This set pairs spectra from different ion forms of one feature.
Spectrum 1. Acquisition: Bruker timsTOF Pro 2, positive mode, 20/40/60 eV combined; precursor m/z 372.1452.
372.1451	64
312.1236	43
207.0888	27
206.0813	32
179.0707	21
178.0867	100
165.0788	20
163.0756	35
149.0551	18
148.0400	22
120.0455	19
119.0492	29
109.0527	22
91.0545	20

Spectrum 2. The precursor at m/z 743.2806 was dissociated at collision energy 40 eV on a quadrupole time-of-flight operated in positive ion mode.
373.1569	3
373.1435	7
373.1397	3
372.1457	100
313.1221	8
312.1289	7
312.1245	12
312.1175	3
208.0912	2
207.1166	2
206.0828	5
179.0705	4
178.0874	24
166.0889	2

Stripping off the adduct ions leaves 371.1379 from 372.1452 as [M+H]+, 371.1367 from 743.2806 as [2M+H]+.
formula: C20H21NO6
fragments: from the [M+H]+ precursor, 312.1236 C18H18NO4+; 206.0813 C11H12NO3+; 178.0867 C10H12NO2+; 163.0756 C10H11O2+; 119.0492 C8H7O+
smiles: c1(NC(=O)COc2ccc(CC(=O)OC)cc2)ccc2c(c1)OCCCO2
